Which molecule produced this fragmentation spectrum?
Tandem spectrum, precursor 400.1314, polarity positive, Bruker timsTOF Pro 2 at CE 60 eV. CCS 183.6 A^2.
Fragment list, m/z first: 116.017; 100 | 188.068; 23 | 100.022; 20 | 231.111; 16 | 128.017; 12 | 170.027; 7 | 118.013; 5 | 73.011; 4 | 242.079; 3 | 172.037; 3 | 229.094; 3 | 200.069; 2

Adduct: [M+H]+
Formula: C18H20F3N3O2S
Smiles: Cc1csc(=O)n1CCC(=O)N1CCN(c2cccc(C(F)(F)F)c2)CC1
Name: 4-methyl-3-(3-oxo-3-{4-[3-(trifluoromethyl)phenyl]piperazin-1-yl}propyl)-2,3-dihydro-1,3-thiazol-2-one
